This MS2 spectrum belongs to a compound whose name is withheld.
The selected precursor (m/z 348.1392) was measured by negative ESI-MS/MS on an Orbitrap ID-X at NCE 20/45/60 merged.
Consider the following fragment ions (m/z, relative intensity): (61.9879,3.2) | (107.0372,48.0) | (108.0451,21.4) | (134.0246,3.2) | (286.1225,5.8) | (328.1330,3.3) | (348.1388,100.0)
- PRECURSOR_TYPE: [M-H]-
- Formula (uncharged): C22H20FNO2
- Which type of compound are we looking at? Biphenyls and derivatives
- Which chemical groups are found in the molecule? amide, phenol, benzene ring, aryl fluoride
- Name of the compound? CMPD1
- Give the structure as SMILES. O=C(CCCc1ccc(-c2ccccc2F)cc1)Nc1ccc(O)cc1
